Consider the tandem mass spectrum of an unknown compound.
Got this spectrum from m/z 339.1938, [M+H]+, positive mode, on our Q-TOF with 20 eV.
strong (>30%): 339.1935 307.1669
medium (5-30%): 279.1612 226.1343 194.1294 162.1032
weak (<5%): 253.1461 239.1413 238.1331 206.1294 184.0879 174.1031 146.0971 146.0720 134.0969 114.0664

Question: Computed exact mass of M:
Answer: 338.1855
Question: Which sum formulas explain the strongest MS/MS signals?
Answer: 307.1669 C17H19N6+; 226.1343 C14H16N3+; 194.1294 C10H16N3O+; 174.1031 C10H12N3+; 162.1032 C9H12N3+; 146.0720 C8H8N3+
Question: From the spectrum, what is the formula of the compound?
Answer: C18H22N6O
Question: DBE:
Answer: 11
Question: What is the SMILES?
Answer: COCc1n[nH]c(C2CN(c3nc(C#N)ccc3C)CC2C2CC2)n1
